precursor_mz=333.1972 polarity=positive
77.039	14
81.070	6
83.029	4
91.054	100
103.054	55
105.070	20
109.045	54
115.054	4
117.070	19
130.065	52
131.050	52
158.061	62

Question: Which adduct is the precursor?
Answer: [M+H]+
Question: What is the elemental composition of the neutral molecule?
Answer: C22H24N2O
Question: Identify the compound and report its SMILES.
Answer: CC1(c2ccccc2)CCCN(Cc2c[nH]c(=O)c3ccccc23)C1
Question: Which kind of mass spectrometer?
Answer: Bruker timsTOF Pro 2
Question: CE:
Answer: 60 eV
Question: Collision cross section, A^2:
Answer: 176.3
